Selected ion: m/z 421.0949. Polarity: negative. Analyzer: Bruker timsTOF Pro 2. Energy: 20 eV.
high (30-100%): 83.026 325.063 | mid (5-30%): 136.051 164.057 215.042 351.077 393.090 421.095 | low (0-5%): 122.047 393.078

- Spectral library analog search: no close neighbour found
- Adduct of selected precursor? [M-H]-
- Formulas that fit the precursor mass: C9H21ClF5N6O3P (+0.1 ppm), C18H20Cl2N6O2 (-0.7 ppm), C15H13F3N10S (+5.8 ppm), C21H18N4O4S (-6.4 ppm), C12H19F5N6OS2 (+9.4 ppm); 253 CHNOPSFCl formulas within 10 ppm
- Which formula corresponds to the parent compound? C18H20Cl2N6O2
- Proposed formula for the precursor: C18H19Cl2N6O2-
- What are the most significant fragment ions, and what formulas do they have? 351.077 C17H12ClN6O-; 325.063 C14H15Cl2N4O-; 215.042 C11H13Cl2-; 164.057 C6H6N5O-; 122.047 C4H4N5-; 83.026 C3H3N2O-
- Propose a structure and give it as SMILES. C(CC)(CC)(NC(=O)c1cn(Cc2noc(C)n2)nn1)c1ccc(Cl)c(Cl)c1
